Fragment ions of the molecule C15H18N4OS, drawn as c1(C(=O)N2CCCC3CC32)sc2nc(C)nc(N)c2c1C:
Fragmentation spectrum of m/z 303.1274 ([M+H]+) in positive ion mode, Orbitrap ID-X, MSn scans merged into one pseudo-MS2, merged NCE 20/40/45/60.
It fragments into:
Peak m/z, abundance
42.0339, 191
66.0338, 75
110.0059, 152
137.0167, 639
165.0117, 77
178.0434, 698
206.0384, 999
303.1276, 464
